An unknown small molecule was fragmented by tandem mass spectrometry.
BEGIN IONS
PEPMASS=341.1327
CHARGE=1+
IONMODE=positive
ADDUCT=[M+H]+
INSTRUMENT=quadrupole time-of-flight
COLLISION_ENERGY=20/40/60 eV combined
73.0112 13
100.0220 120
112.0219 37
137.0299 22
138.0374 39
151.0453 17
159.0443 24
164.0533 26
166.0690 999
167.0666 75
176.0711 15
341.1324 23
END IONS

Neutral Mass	340.1245
Precursor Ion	C19H21N2O2S+
Fragments	166.0690 C9H12NS+, 138.0374 C7H8NS+, 100.0220 C4H6NS+
Formula	C19H20N2O2S
Smiles	C1CCCC1(NC(=O)c1oc2ccccc2c1C)c1nc(C)cs1
